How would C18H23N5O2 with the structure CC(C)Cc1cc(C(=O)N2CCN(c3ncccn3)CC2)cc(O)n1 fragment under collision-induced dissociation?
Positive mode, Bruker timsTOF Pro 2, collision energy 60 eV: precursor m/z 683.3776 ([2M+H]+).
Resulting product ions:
strong (>30%): 178.087 [C10H12NO2+] 342.192 [C18H24N5O2+]
medium (5-30%): 94.030 [C5H4NO+] 150.091 [C9H12NO+] 163.100 [C8H11N4+] 221.130 [C12H17N2O2+]
weak (<5%): 96.056 [C4H6N3+] 107.086 108.045 [C6H6NO+] 122.070 [C6H8N3+] 165.114 [C8H13N4+]
CCS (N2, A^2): 276.1
